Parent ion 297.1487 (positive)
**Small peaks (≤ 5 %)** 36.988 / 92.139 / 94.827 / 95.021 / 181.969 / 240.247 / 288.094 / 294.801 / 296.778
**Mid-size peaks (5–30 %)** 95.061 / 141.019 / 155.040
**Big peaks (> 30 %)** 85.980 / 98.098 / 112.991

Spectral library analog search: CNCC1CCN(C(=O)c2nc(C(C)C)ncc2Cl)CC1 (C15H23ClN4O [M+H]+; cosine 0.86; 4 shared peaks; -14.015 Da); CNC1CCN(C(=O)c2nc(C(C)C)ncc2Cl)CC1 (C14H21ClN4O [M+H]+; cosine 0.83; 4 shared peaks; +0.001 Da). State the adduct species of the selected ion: [M+H]+. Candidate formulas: C11H22ClFN4O2 (-0.4 ppm), C12H20N6OS (-1.7 ppm), C14H21ClN4O (+3.5 ppm), C9H21FN6O2S (-5.6 ppm); 29 CHNOPSFCl formulas within 10 ppm. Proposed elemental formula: C14H21ClN4O. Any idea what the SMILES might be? CC(C)c1ncc(Cl)c(C(=O)N2CCC(CN)CC2)n1. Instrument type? Bruker timsTOF Pro 2. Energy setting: 60 eV. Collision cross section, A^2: 165.3.
